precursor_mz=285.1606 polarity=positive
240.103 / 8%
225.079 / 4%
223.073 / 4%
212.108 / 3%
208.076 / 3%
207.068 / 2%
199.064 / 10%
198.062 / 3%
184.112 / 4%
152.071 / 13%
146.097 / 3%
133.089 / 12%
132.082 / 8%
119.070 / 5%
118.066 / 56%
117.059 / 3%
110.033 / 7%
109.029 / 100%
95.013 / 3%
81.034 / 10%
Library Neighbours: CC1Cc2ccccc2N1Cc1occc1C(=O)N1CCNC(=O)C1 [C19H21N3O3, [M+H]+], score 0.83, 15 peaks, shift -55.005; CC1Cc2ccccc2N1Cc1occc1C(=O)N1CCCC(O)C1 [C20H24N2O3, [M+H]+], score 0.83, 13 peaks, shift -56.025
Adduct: [M+H]+
Candidate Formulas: C9H22ClFN6O (+2.0 ppm), C8H22FN6O2P (+2.6 ppm), C17H20N2O2 (+3.0 ppm); 22 CHNOPSFCl formulas within 10 ppm
Formula: C17H20N2O2
Fragments: 152.071 C8H10NO2+; 133.089 C9H11N+; 118.066 C8H8N+; 109.029 C6H5O2+; 81.034 C5H5O+
Groups: amide; aniline nitrogen; benzene ring; furan
Smiles: CCNC(=O)c1ccoc1CN1c2ccccc2CC1C
Instrument: Bruker timsTOF Pro 2
Collision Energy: 40 eV
Ccs: 164.6
